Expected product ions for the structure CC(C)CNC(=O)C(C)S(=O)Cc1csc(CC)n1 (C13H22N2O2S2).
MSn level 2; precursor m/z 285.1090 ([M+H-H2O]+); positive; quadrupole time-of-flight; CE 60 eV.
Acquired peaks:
Large, above 30% of base peak: 70.9956 [C3H3S+],126.0383 [C6H8NS+]
Small, below 5%: 68.9801 [C3HS+],112.0229 [C5H6NS+],127.0351
Ion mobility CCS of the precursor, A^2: 162.8
